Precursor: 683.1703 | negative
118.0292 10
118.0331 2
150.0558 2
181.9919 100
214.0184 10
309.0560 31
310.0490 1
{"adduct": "[2M-H]-", "formula": "C14H18N2O6S", "precursor_ion": "C28H35N4O12S2-", "fragments": "214.0184 C8H8NO4S-, 181.9919 C7H4NO3S-, 118.0292 C7H4NO-", "groups": "carboxylic acid, methoxy, sulfonamide, carbamate, benzene ring, piperidine", "smiles": "COC(=O)Nc1ccc(S(=O)(=O)N2CCCCC2C(=O)O)cc1", "instrument": "Bruker timsTOF Pro 2", "collision_energy": "60 eV", "ccs": "235.8"}
